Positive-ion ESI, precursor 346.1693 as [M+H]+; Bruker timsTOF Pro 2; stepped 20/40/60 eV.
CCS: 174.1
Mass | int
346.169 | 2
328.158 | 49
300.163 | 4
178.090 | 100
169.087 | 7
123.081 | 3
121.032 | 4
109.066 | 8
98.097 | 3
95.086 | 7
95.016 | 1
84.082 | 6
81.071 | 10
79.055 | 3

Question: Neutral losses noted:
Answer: H2O (water) to 328.158
Question: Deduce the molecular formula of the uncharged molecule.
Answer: C16H27NO5S
Question: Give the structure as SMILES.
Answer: CC(CS(C)(=O)=O)N(C(=O)CC1(CC(=O)O)CCCC1)C1CC1
